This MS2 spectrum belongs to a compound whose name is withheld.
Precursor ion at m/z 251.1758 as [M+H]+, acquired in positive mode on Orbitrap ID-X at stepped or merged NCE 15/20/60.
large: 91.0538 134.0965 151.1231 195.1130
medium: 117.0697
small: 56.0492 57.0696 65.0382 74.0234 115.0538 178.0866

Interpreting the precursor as [M+H]+ gives M = 251.1758 - 1.0073, i.e. 250.1685 Da.
3 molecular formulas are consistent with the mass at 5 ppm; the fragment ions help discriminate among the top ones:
C7H22N8S -1.2 ppm, 23%
C14H22N2O2 +1.6 ppm, 99%
C11H23FN2O3 -3.0 ppm, 1%
m/z 151.1231: C9H15N2+ (C14H22N2O2); unassigned (C7H22N8S).
Formula C14H22N2O2 matches the most product ion signal (+1.6 ppm, 5 rings plus double bonds).
Annotated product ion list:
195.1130 C10H15N2O2+, loss of butene (C4H8)
151.1231 C9H15N2+, loss of C5H8O2 (Boc group as isobutene + CO2)
134.0965 C9H12N+, loss of C5H11NO2
117.0697 C9H9+, loss of C5H14N2O2
91.0538 C7H7+, loss of C7H16N2O2; benzyl/tropylium
Cleavage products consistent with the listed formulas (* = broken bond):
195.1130 *OC(=O)NC(CN)Cc1ccccc1
151.1231 *NC(CN)Cc1ccccc1
134.0965 *C(CN)Cc1ccccc1
117.0697 *CC(*)Cc1ccccc1
The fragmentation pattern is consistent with c1(CC(CN)NC(=O)OC(C)(C)C)ccccc1, formula C14H22N2O2.
Class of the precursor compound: Benzenoids > Benzene and substituted derivatives > Phenethylamines
